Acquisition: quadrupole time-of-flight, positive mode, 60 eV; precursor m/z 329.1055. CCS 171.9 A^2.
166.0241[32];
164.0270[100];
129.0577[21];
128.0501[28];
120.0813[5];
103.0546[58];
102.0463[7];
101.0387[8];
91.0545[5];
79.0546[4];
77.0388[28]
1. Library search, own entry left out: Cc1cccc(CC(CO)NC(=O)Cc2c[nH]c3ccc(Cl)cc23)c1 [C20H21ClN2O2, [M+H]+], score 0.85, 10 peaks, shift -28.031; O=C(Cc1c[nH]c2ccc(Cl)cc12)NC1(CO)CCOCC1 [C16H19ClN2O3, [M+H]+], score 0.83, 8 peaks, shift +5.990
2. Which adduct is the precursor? [M+H]+
3. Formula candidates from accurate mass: C18H17ClN2O2 (+1.1 ppm), C13H18Cl2N6 (+3.7 ppm), C13H23ClFO4P (-7.4 ppm), C14H13ClN8 (+9.3 ppm), C12H24O6S2 (-9.8 ppm); 70 CHNOPSFCl formulas within 10 ppm
4. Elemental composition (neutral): C18H17ClN2O2
5. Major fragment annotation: 164.0270 C9H7ClN+; 129.0577 C9H7N+; 128.0501 C9H6N+; 103.0546 C8H7+; 77.0388 C6H5+
6. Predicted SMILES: O=C(Cc1c[nH]c2ccc(Cl)cc12)NC(CO)c1ccccc1
